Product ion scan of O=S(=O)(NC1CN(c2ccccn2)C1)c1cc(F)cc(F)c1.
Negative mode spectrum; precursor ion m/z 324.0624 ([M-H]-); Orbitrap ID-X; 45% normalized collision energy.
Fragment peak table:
strong (>30%): 127.0358 218.0083
medium (5-30%): 64.9697 113.0203 154.0466 176.9820
weak (<5%): 63.9619 191.9927 324.0616
